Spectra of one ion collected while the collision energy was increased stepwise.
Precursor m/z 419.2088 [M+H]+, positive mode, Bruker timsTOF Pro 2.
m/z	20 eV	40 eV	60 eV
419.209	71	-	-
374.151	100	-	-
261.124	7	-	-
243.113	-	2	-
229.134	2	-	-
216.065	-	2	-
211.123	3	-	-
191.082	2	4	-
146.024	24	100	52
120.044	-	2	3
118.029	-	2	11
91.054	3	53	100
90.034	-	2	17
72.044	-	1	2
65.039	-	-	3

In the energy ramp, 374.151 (C22H20N3O3+) starts as the base peak and 91.054 (C7H7+) ends as it.
Molecular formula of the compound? C24H26N4O3
Annotation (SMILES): CN(C)C(=O)c1ccc(NC(=O)C2CCOC2c2cnn(Cc3ccccc3)c2)cc1
Name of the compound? (2S,3S)-2-(1-benzyl-1H-pyrazol-4-yl)-N-[4-(dimethylcarbamoyl)phenyl]oxolane-3-carboxamide
